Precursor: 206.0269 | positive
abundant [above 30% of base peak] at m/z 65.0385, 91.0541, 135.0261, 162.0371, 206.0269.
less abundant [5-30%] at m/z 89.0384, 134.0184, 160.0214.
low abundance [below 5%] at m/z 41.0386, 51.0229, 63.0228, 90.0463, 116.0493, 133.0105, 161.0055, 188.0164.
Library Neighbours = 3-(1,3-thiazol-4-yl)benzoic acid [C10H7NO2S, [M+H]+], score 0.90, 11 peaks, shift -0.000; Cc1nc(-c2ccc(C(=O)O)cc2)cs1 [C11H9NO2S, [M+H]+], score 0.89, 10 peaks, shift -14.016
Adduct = [M+H]+
Formula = C10H7NO2S
Fragments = 188.0164 C10H6NOS+; 162.0371 C9H8NS+; 160.0214 C9H6NS+; 89.0384 C7H5+
Groups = carboxylic acid, benzene ring, thiazole
Smiles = O=C(O)c1ccc(-c2cscn2)cc1
Instrument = Orbitrap ID-X, MSn scans merged into one pseudo-MS2
Collision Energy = merged NCE 20/40/45/60
